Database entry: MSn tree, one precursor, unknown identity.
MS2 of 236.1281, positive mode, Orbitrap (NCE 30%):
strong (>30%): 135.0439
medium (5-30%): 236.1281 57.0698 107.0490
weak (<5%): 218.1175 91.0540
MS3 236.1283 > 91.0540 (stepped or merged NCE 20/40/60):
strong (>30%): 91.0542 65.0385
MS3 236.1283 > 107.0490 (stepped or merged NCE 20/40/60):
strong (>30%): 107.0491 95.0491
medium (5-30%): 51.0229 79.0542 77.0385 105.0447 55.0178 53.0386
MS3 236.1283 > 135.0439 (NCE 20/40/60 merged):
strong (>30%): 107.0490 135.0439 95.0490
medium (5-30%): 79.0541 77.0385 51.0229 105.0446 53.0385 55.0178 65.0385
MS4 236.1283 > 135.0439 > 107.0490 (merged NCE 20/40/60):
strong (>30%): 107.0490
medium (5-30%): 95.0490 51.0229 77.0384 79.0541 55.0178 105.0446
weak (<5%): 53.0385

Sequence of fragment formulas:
C13H18NO3+ -(C6H11NO3)-> C7H7+
C13H18NO3+ -(C6H11NO2)-> C7H7O+
C13H18NO3+ -(C5H11NO)-> C8H7O2+ -(CO)-> C7H7O+
- By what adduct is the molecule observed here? [M+H]+
- Which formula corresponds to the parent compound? C13H17NO3
- SMILES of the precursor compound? CC(C)(C)C(=O)NCc1ccc(C(=O)O)cc1
- Assigned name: 4-[(2,2-DIMETHYLPROPANAMIDO)METHYL]BENZOIC ACID
